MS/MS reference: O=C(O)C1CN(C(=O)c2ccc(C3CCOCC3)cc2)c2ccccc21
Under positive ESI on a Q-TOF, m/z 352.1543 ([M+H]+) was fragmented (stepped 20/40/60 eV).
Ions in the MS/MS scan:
strong (>30%): 189.092
medium (5-30%): 352.155 91.054 105.070
weak (<5%): 128.062 117.070 115.055 105.034 133.065 116.062
CCS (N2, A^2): 188.7
